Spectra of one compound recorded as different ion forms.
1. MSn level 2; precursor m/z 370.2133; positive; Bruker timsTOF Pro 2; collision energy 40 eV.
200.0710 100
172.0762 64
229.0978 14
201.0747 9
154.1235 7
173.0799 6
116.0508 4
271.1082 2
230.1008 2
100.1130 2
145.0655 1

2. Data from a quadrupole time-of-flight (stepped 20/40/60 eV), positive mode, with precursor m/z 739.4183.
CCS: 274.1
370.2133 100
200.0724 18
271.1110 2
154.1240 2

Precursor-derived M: 369.2060 from 370.2133 as [M+H]+; 369.2055 from 739.4183 as [2M+H]+.
{"formula": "C21H27N3O3", "fragments": "from the [M+H]+ precursor, 229.0978 C13H13N2O2+, 200.0710 C12H10NO2+, 172.0762 C11H10NO+, 154.1235 C9H16NO+", "smiles": "COc1ccc2nc(C)c(C(=O)NCCC(=O)N3CCCCCC3)cc2c1"}
